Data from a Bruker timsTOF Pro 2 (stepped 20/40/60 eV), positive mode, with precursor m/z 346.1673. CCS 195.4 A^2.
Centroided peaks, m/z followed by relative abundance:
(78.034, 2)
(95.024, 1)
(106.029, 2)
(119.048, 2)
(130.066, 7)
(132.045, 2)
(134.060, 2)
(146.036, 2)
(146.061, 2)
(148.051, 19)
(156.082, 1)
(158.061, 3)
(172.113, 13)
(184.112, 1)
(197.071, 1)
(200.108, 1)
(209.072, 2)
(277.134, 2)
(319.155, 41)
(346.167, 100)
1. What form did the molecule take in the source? [M+H]+
2. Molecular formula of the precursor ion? C20H20N5O+
3. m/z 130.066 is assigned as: C9H8N+
4. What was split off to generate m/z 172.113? C8H6N4O
5. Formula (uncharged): C20H19N5O
6. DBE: 14
7. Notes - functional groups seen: amide; benzene ring; pyridine
8. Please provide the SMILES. O=C(c1ccc(-n2cncn2)nc1)N1CC2(CCCC2)c2ccccc21
